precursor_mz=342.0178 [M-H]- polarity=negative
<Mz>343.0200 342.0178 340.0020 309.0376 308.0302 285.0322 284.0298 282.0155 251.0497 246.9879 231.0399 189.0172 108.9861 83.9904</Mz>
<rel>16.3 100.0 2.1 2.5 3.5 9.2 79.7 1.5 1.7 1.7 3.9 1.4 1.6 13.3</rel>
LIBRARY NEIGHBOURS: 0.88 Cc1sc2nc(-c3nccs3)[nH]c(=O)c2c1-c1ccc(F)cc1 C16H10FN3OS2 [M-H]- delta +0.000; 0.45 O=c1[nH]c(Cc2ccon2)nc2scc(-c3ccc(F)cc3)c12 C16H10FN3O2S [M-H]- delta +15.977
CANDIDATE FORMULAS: C16H10FN3OS2 (+0.4 ppm), C9H14ClF4NO4S (-5.1 ppm), C11H19ClNO3PS2 (+5.3 ppm), C10H12ClF6NOS (+5.4 ppm), C14H14ClNO5S (-8.9 ppm); 115 CHNOPSFCl formulas within 10 ppm
FORMULA: C16H10FN3OS2
FRAGMENTS: 231.0399 C12H8FN2S-, 83.9904 C3H2NS-
NAME: 5-(4-fluorophenyl)-6-methyl-2-(1,2-thiazol-3-yl)-3H,4H-thieno[2,3-d]pyrimidin-4-one
SMILES: Cc1sc2nc(-c3ccsn3)[nH]c(=O)c2c1-c1ccc(F)cc1
INSTRUMENT: Bruker timsTOF Pro 2
COLLISION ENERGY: 40 eV
CCS: 179.1
